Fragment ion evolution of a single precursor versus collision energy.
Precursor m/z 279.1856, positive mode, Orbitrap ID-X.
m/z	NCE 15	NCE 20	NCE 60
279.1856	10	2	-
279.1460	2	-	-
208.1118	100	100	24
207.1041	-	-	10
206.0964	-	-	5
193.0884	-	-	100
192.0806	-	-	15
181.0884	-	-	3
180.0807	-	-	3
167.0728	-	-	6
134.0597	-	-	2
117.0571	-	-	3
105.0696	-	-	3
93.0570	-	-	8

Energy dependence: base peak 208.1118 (C15H14N+) at low CE -> 193.0884 (C14H11N+) at high CE.
Adduct	[M+H]+
Formula	C19H22N2
Smiles	Cc1ccc(C(=CCN2CCCC2)c2ccccn2)cc1
Name	triprolidine
